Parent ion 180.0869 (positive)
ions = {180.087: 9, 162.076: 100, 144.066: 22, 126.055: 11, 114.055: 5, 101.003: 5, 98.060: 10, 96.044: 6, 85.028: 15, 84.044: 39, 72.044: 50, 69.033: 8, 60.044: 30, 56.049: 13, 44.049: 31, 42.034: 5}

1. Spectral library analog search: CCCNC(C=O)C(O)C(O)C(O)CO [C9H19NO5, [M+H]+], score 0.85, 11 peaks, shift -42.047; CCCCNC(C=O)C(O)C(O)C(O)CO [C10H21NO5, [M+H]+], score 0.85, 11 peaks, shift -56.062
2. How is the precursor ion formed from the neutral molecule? [M+H]+
3. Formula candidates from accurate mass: C6H13NO5 (+1.4 ppm), C7H17NS2 (-3.5 ppm)
4. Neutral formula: C6H13NO5
5. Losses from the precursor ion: H2O (water) to 162.076
6. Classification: Carbohydrates and carbohydrate conjugates
7. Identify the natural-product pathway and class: Carbohydrates > Aminosugars and aminoglycosides
8. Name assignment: 2-Amino-2-Deoxy-D-Glucopyranose
9. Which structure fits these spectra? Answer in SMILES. NC1C(O)OC(CO)C(O)C1O
10. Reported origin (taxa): Escherichia coli
11. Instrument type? Orbitrap ID-X
12. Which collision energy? stepped or merged NCE 15/20/60
